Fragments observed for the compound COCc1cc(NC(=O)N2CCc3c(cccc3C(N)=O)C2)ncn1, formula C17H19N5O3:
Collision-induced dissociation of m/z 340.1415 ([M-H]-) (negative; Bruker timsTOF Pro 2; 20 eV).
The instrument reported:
#ProductMz	Intensity	annotation
138.0678	100	C6H8N3O-
158.0608	9	C10H8NO-
173.0720	3	C10H9N2O-
175.0865	6	C10H11N2O-
201.0671	30	C11H9N2O2-
297.1362	25	C16H17N4O2-
340.1422	49	C17H18N5O3-
Ion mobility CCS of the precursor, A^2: 186.4
